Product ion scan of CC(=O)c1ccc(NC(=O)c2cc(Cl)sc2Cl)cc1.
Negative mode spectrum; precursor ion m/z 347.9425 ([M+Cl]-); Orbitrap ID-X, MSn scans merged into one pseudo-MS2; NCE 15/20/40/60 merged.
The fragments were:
strong (>30%): 114.941 311.966
medium (5-30%): 160.040 216.022
weak (<5%): 150.918
